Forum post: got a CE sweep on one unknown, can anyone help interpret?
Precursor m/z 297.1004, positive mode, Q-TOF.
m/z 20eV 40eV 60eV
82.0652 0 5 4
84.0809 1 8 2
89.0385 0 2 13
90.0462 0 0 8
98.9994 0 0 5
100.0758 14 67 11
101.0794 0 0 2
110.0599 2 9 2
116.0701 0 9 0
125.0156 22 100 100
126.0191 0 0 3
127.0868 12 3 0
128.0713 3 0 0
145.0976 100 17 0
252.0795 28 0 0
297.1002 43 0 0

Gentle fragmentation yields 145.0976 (C6H13N2O2+) as the main ion, while stronger fragmentation makes 125.0156 (C7H6Cl+) the main ion.
Anyone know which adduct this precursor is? [M+H]+. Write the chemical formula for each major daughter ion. 252.0795 C13H15ClNO2+; 145.0976 C6H13N2O2+; 127.0868 C6H11N2O+; 125.0156 C7H6Cl+; 100.0758 C5H10NO+; 89.0385 C7H5+. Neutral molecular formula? C14H17ClN2O3. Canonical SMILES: NC(=O)C1(O)CCCN(C(=O)Cc2ccccc2Cl)C1. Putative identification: 1-[2-(2-chlorophenyl)acetyl]-3-hydroxypiperidine-3-carboxamide.
